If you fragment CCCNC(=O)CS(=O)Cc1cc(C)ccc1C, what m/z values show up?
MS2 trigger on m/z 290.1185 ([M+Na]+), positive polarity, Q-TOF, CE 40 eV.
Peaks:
(95.035, 8)(C3H6NNaO+) (119.048, 5) (123.066, 12)(C5H10NNaO+) (164.117, 4) (171.032, 100)(C5H10NNaO2S+) (216.079, 2)
